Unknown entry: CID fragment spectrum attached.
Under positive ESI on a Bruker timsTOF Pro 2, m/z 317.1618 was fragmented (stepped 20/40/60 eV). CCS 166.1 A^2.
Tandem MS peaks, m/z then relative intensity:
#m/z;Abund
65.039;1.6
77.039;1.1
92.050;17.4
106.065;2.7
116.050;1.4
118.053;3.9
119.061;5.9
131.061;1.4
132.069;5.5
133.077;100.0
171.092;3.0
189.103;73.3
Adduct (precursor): [M+H]+. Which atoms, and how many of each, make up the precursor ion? C16H21N4O3+. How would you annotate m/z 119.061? C7H7N2+. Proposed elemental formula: C16H20N4O3. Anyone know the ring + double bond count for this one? 9. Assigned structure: COCCc1noc(CN2CC(C)C(=O)Nc3ccccc32)n1.
